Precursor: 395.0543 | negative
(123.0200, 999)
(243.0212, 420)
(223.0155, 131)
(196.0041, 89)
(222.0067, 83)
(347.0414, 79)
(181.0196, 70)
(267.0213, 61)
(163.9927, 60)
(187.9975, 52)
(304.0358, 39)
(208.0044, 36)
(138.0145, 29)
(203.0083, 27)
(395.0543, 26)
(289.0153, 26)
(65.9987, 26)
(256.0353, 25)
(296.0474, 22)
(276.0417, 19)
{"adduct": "[M-H]-", "formula": "C15H11F3N6O2S", "fragments": "243.0212 C10H6F3N2S-, 196.0041 C9H4F2NS-, 123.0200 C5H3N2O2-", "smiles": "Cc1sc(NC(=O)c2cn(CC(N)=O)nn2)nc1-c1c(F)cc(F)cc1F", "name": "1-(carbamoylmethyl)-N-[5-methyl-4-(2,4,6-trifluorophenyl)-1,3-thiazol-2-yl]-1H-1,2,3-triazole-4-carboxamide", "instrument": "Bruker timsTOF Pro 2", "collision_energy": "stepped 20/40/60 eV", "ccs": "195.9"}
